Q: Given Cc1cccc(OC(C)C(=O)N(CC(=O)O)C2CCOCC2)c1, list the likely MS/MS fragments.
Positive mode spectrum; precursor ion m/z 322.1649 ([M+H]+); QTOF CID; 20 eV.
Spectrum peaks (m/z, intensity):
[
85.0653 <6>
102.0554 <5>
135.0810 <100>
160.0973 <28>
192.1030 <4>
238.1079 <31>
322.1663 <8>
]
